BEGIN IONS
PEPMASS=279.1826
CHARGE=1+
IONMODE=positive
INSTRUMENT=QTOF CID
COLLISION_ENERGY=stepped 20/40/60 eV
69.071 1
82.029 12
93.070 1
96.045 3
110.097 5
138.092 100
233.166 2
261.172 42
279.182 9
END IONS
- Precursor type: [M+H]+
- Which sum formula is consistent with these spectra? C14H22N4O2
- Which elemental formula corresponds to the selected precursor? C14H23N4O2+
- Which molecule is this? 1-{1-[(2-tert-butyl-1,3-oxazol-4-yl)methyl]-1H-1,2,3-triazol-4-yl}-2-methylpropan-2-ol
- Translate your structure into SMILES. CC(C)(O)Cc1cn(Cc2coc(C(C)(C)C)n2)nn1
